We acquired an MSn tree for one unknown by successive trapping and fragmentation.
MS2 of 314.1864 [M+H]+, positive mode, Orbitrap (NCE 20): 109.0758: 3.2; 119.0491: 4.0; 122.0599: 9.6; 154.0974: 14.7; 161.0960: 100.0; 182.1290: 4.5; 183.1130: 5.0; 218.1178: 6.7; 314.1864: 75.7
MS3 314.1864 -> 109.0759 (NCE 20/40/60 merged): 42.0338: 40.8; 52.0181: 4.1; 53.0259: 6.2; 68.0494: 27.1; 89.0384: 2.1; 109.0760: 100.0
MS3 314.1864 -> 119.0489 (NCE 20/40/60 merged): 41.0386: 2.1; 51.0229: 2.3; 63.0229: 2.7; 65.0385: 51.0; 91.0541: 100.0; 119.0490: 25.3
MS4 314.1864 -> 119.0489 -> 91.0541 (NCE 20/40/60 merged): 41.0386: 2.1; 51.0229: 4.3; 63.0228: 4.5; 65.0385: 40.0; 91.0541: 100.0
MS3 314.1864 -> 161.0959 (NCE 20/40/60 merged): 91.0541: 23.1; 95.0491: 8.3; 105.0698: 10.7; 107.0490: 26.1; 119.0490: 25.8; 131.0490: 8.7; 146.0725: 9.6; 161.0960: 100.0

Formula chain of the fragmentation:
C18H24N3O2+ -(C12H15NO2)-> C6H9N2+
C18H24N3O2+ -(C10H17N3O)-> C8H7O+ -(CO)-> C7H7+
C18H24N3O2+ -(C7H11N3O)-> C11H13O+
Which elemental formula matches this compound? C18H23N3O2
Canonical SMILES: Cc1n[nH]c(C)c1CC(=O)NC1CC(C)(C)Oc2ccccc21
